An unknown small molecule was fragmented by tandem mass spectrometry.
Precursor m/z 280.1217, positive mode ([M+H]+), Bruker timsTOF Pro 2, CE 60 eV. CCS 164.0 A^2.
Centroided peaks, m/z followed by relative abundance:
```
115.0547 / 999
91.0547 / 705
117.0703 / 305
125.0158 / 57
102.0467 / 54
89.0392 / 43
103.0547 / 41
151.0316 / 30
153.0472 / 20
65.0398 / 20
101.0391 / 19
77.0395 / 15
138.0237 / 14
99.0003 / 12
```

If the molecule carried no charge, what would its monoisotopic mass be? 279.1138
What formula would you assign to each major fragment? 151.0316 C9H8Cl+, 125.0158 C7H6Cl+, 117.0703 C9H9+, 115.0547 C9H7+, 103.0547 C8H7+, 102.0467 C8H6+, 91.0547 C7H7+, 89.0392 C7H5+
Which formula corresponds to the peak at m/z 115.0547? C9H7+
Identify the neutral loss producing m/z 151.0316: C5H11N3O
Any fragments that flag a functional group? 125.0158 = chlorobenzyl, 91.0547 = benzyl/tropylium
What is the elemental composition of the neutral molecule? C14H18ClN3O
Degree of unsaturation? 7
SMILES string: CCc1cccc(Cl)c1CNc1nnc(C(C)C)o1
Q: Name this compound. N-[(2-chloro-6-ethylphenyl)methyl]-5-(propan-2-yl)-1,3,4-oxadiazol-2-amine
